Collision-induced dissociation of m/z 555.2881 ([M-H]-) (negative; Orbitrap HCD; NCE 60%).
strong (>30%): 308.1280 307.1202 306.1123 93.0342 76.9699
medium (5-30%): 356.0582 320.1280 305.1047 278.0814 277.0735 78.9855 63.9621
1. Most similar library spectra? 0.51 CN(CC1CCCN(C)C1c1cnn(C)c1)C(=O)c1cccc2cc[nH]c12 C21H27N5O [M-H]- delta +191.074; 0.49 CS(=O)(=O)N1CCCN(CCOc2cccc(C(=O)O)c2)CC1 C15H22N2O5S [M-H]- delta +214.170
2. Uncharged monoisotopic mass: 556.2971
3. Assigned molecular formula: C31H44N2O5S
4. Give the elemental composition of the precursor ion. C31H43N2O5S-
5. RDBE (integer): 11
6. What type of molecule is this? Carbonyl compounds
7. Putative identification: Dronedarone
8. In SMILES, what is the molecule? CCCCc1oc2ccc(NS(C)(=O)=O)cc2c1C(=O)c1ccc(OCCCN(CCCC)CCCC)cc1
